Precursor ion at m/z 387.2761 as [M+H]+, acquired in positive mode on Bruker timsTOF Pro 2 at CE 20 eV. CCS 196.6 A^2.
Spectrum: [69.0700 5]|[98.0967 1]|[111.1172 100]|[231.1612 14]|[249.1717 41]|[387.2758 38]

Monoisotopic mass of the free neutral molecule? 386.2682. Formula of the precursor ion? C22H35N4O2+. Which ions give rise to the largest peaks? 249.1717 C13H21N4O+; 231.1612 C13H19N4+; 111.1172 C8H15+; 69.0700 C5H9+. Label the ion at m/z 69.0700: C5H9+. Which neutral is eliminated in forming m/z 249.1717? C9H14O. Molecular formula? C22H34N4O2. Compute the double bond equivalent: 8. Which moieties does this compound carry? amide, pyrimidine. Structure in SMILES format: CC(=O)N(Cc1cncnc1)C1CCCN(C(=O)C(C)(C)C2CCCC2)CC1.
